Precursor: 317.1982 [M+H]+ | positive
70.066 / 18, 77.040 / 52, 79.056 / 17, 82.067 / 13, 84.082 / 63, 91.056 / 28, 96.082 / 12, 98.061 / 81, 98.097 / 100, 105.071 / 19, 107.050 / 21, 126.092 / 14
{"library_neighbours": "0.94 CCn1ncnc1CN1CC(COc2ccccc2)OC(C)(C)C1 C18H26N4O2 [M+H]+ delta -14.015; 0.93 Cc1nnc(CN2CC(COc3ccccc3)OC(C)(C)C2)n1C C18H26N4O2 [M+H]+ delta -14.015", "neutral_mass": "316.1899", "candidate_formulas": "C16H29ClN2O2 (-2.6 ppm), C17H24N4O2 (+3.2 ppm), C12H25ClN8 (+5.9 ppm); 19 CHNOPSFCl formulas within 10 ppm", "formula": "C17H24N4O2", "diagnostic_ions": "77.040 = phenyl", "name": "2,2-dimethyl-4-[(4-methyl-4H-1,2,4-triazol-3-yl)methyl]-6-(phenoxymethyl)morpholine", "smiles": "C1(C)(C)CN(Cc2nncn2C)CC(COc2ccccc2)O1", "instrument": "Bruker timsTOF Pro 2", "collision_energy": "60 eV", "ccs": "176.9"}
